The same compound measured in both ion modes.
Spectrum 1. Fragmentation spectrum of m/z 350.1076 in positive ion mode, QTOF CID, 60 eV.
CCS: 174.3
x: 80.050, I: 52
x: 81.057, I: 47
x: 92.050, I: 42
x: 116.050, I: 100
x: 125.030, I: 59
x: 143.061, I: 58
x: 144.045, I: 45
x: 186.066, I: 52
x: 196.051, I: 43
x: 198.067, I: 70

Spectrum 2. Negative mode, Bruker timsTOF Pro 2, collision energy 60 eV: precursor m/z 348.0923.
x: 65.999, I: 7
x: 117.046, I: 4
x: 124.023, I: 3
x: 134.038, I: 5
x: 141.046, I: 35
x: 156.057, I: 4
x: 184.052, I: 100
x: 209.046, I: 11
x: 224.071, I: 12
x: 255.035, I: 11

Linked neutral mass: 349.1003 from 350.1076 as [M+H]+, 349.0996 from 348.0923 as [M-H]-
FORMULA: C18H15N5OS
FRAGMENTS: from the [M+H]+ precursor, 196.051 C11H6N3O+, 125.030 C6H7NS+, 92.050 C6H6N+, 80.050 C5H6N+
SMILES: Cc1ccc(SCc2nc3c(cnn3-c3ccccc3)c(=O)[nH]2)nc1
